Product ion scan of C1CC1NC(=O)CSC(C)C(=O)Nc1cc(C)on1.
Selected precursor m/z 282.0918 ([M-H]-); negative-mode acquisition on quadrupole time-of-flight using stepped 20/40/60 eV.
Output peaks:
Mz <- c(282.091, 184.044, 183.030, 183.024, 150.055, 130.033, 97.041, 96.033)
i <- c(0.06, 0.21, 0.03, 0.22, 0.05, 0.14, 1.00, 0.04)
ann <- c("C12H16N3O3S-", "C8H10NO2S-", NA, "C7H7N2O2S-", NA, "C5H8NOS-", "C4H5N2O-", "C4H4N2O-")
Ion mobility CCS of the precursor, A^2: 167.5
